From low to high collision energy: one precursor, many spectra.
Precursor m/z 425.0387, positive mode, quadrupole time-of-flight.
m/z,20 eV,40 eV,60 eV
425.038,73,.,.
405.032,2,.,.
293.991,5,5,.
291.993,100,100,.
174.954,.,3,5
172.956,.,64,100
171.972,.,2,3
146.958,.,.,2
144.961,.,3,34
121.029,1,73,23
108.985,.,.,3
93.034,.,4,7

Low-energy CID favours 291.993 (C14H8Cl2NO2+), whereas high-energy CID favours 172.956 (C7H3Cl2O+).
{"adduct": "[M+H]+", "fragments": "291.993 C14H8Cl2NO2+, 172.956 C7H3Cl2O+", "formula": "C18H12Cl2F2N4O2", "smiles": "O=C(Nc1cnn(C(F)F)c1)c1ccc(NC(=O)c2cc(Cl)cc(Cl)c2)cc1"}
